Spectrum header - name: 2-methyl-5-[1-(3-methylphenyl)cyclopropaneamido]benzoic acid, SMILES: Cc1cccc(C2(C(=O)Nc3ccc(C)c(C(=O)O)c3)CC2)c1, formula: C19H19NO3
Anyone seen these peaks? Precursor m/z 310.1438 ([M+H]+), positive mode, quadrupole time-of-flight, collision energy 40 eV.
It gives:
[91.054,321] "C7H7+"
[105.070,177] "C8H9+"
[115.054,69] "C9H7+"
[116.062,162] "C9H8+"
[129.070,114] "C10H9+"
[131.086,1000] "C10H11+"
[132.045,183] "C8H6NO+"
[150.055,88] "C8H8NO2+"
Collision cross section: 180.4
